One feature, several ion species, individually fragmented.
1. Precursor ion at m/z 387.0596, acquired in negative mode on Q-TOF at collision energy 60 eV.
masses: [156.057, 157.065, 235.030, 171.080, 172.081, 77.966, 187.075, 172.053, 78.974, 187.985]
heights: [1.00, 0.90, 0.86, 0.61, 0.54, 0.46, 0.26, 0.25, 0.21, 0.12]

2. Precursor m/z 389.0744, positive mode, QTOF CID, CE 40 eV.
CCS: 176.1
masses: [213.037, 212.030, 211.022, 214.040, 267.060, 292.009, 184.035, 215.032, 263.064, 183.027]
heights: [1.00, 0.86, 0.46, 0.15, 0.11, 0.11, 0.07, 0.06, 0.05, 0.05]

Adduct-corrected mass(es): 388.0669 from 387.0596 as [M-H]-; 388.0671 from 389.0744 as [M+H]+.
{"formula": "C17H16N4O3S2", "fragments": "from the [M+H]+ precursor, 292.009 C13H10NO3S2+, 213.037 C13H9OS+, 211.022 C13H7OS+, 184.035 C12H8S+, 183.027 C12H7S+", "smiles": "Cn1ccc(NC(=O)c2ccccc2Sc2ccc(S(N)(=O)=O)cc2)n1"}
